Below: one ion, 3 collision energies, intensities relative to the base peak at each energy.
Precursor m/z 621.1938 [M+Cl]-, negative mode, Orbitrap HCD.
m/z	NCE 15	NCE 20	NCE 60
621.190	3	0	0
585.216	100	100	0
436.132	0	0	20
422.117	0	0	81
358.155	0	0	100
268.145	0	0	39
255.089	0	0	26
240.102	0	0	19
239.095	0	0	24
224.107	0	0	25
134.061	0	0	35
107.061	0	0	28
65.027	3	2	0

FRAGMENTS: 585.216 C32H33N4O5S-, 422.117 C22H20N3O4S-, 268.145 C16H18N3O-, 134.061 C8H8NO-, 107.061 C6H7N2-
FORMULA: C32H34N4O5S
SMILES: COc1ccc(-c2cccc(C(=O)N(C)C)c2)cc1S(=O)(=O)Nc1cccc(NCCNC(=O)c2cccc(C)c2)c1
NAME: Orexin 2 Receptor Agonist
